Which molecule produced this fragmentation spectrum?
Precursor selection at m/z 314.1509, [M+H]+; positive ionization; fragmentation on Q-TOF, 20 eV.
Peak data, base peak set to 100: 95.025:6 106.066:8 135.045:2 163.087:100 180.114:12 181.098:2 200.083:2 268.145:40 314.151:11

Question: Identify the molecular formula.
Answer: C17H19N3O3
Question: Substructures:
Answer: carboxylic acid, amide, benzene ring, pyrazole
Question: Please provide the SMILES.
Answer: O=C(NC(C(=O)O)c1ccccc1)c1ccn(C2CCCC2)n1
